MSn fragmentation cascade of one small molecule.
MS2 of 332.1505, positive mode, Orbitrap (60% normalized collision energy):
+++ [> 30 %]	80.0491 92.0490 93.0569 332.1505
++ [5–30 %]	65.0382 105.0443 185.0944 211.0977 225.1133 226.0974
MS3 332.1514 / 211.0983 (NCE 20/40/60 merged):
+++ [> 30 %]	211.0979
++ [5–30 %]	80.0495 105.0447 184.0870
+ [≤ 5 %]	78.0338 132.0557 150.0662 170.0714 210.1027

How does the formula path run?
C19H18N5O+, minus C7H7NO gives C12H11N4+
1. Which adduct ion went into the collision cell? [M+H]+
2. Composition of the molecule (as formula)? C19H17N5O
3. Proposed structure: Cc1nc(-c2cccnc2)nc2c1CCC(=O)N2Cc1ccncc1
4. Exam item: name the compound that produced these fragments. 4-METHYL-2-(PYRIDIN-3-YL)-8-[(PYRIDIN-4-YL)METHYL]-5H,6H,7H,8H-PYRIDO[2,3-D]PYRIMIDIN-7-ONE
